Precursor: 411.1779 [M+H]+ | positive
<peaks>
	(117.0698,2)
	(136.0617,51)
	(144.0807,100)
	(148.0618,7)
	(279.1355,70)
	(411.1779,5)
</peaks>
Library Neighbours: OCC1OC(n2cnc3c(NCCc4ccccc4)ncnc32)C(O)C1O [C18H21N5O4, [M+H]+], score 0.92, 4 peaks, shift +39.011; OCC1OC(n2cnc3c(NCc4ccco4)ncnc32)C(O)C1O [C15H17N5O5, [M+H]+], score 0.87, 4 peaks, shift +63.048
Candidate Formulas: C20H22N6O4 (+0.9 ppm), C16H27FN2O9 (+1.4 ppm), C18H27N4O5P (-3.1 ppm); 69 CHNOPSFCl formulas within 5 ppm
Formula: C20H22N6O4
Precursor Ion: C20H23N6O4+
Diagnostic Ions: 136.0617 = protonated adenine
Groups: alcohol, benzene ring, indole, imidazole, pyrimidine
Name: A2AR-agonist-1
Smiles: C1(O)C(CO)OC(n2cnc3c(NCCc4c[nH]c5ccccc45)ncnc32)C1O
Instrument: Orbitrap ID-X
Collision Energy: merged NCE 20/30/60
